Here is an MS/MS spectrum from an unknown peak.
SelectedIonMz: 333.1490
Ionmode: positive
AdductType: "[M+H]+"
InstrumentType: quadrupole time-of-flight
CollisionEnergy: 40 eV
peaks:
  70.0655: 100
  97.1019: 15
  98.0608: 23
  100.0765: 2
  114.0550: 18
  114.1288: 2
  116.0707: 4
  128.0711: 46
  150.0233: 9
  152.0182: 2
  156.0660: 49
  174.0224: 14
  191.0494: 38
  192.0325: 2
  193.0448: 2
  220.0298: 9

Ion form [M+H]+; neutral M computed as 333.1490 - 1.0073 = 332.1417.
Mass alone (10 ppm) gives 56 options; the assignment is C14H24N2O5S, error +3.4 ppm, RDBE 4.
Fragment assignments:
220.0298 C7H10NO5S+, loss of C7H15N
174.0224 C6H8NO3S+, loss of C8H17NO2
156.0660 C7H10NO3+, loss of C7H15NO2S
150.0233 C4H8NO3S+, loss of C10H17NO2
128.0711 C6H10NO2+, loss of C8H15NO3S
114.0550 C5H8NO2+, loss of C9H17NO3S
98.0608 C5H8NO+, loss of C9H17NO4S
97.1019 C7H13+, loss of C7H12N2O5S
70.0655 C4H8N+, loss of C10H17NO5S; pyrrolinium (proline/pyrrolidine immonium)
Cleavage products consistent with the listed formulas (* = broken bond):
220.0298 *S(=O)(=O)CC(=O)N1CCCC1C(=O)O
174.0224 *C1CCCN1C(=O)CS(*)(=O)=O
156.0660 *CC(=O)N1CCCC1C(=O)O
128.0711 *C(=O)C1CCCN1C(*)=O
Solution: 1-{2-[(4-methylcyclohexyl)sulfamoyl]acetyl}pyrrolidine-2-carboxylic acid (C14H24N2O5S), SMILES C(C(=O)N1CCCC1C(=O)O)S(=O)(=O)NC1CCC(C)CC1.
